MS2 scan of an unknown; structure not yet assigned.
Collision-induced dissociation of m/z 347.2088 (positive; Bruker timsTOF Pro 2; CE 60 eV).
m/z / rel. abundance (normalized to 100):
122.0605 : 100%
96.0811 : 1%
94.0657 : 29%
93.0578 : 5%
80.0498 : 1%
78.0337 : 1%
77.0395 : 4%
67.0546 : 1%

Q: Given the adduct [M+H]+, what is the neutral mass? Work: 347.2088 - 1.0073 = 346.2015 Da.
formula_candidates=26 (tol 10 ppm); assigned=C18H26N4O3; error=+3.0 ppm; rdbe=8
With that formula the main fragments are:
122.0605 C7H8NO+, loss of C11H19N3O2
94.0657 C6H8N+, loss of C12H19N3O3
93.0578 C6H7N+, loss of C12H20N3O3
77.0395 C6H5+, loss of C12H22N4O3
The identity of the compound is Cc1cc(C)c(C(=O)NC(c2nc(C(C)C)no2)C2CCOCC2)[nH]1, formula C18H26N4O3.
